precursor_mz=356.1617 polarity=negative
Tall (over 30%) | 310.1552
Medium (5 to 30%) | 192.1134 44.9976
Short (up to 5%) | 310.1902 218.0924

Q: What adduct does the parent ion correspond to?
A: [M+HCOO]-
Q: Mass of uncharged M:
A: 311.1634
Q: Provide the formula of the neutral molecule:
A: C18H21N3O2
Q: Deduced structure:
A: Cc1ccc(C(=O)NCCCNC(=O)Cc2ccccc2)cn1
Q: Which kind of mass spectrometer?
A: Orbitrap ID-X
Q: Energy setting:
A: NCE 20
